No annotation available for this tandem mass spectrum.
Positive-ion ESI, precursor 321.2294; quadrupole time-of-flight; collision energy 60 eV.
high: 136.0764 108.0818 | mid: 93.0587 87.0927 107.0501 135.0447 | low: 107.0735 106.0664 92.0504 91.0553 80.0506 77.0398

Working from [M+H]+: M = 321.2294 - 1.0073 = 320.2221 Da.
There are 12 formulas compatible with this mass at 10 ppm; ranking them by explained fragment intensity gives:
C17H28N4O2 +2.8 ppm, 100%
C12H26F2N8 -8.5 ppm, 91%
C22H28N2 -9.8 ppm, 44%
C10H28N10S +0.7 ppm, 42%
Top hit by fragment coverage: C17H28N4O2 [+2.8 ppm, RDBE 6]
Reading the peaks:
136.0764 C8H10NO+, loss of C9H19N3O
108.0818 C7H10N+, loss of C10H19N3O2
107.0735 C7H9N+, loss of C10H20N3O2
107.0501 C7H7O+, loss of C10H22N4O
106.0664 C7H8N+, loss of C10H21N3O2
93.0587 C6H7N+, loss of C11H22N3O2
87.0927 C4H11N2+, loss of C13H18N2O2
Substructures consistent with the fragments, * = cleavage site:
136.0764 *Cc1c(C)cc(C)[nH]c1=O
87.0927 *N1CCN(*)CC1
Spectrum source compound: N1(C(C)(C)C)CCN(C(=O)NCc2c(C)cc(C)[nH]c2=O)CC1, C17H28N4O2.
